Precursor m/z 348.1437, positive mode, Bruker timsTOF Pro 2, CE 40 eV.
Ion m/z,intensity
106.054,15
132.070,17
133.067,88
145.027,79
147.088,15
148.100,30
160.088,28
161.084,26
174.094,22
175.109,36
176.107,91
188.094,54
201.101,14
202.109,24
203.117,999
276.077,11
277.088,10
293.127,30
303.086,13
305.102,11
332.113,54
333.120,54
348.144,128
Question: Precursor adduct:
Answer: [M+H]+
Question: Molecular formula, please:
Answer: C17H16F3N5
Question: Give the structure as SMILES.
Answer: CN(C)c1ncn(-c2cccc(NCc3cc(F)c(F)c(F)c3)c2)n1
